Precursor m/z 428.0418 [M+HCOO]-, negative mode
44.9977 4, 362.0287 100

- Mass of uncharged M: 383.0439
- Formula: C17H12F3NO4S
- Class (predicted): Organic oxygen compounds > Organooxygen compounds > Ethers
- Deduced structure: CS(=O)(=O)c1ccc(Oc2cc(F)cc(C#N)c2)c2c1C(O)C(F)(F)C2
- Instrument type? Orbitrap ID-X
- CE: NCE 20
